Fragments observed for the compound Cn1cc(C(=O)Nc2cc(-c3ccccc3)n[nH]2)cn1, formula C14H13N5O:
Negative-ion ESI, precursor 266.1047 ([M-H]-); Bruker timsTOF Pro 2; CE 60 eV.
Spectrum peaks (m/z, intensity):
> 30 % at m/z 184.0516 [C10H6N3O-],158.0727 [C9H8N3-],101.0401.
5–30 % at m/z 128.0499 [C9H6N-],157.0634,168.0575 [C10H6N3-],81.0455 [C4H5N2-],65.0150 [C3HN2-].
≤ 5 % at m/z 143.0364,140.0488,102.0350,116.0246.
